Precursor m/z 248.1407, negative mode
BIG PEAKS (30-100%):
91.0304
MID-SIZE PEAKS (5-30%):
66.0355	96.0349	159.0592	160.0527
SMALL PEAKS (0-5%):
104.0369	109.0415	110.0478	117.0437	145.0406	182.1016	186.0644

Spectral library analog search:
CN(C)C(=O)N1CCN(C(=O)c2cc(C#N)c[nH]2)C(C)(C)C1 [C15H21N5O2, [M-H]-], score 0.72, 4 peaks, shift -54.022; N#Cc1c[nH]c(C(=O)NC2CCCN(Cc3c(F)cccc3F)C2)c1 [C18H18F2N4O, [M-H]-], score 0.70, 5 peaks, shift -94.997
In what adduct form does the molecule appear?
[M-H]-
Possible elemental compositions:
C13H19N3O2 (+1.0 ppm), C10H20FN3O3 (-3.6 ppm), C8H20ClN7 (+4.4 ppm), C12H24ClNO2 (-6.3 ppm); 5 CHNOPSFCl formulas within 10 ppm
Which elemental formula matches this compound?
C13H19N3O2
Structure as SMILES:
CCCC1(C)C(=O)NCCN1C(=O)c1ccc[nH]1
Instrument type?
Bruker timsTOF Pro 2
Collision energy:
60 eV
CCS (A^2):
158.3
